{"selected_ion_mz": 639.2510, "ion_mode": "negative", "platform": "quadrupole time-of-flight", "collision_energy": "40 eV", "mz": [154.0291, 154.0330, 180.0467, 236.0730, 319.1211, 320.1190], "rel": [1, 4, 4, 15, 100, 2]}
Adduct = [2M-H]-
Precursor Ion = C30H33F2N8O6-
Formula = C15H17FN4O3
Groups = amide; methoxy; benzene ring; aryl fluoride
Smiles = COc1ccc(F)cc1C(=O)NCC1CCC(c2ncn[nH]2)O1
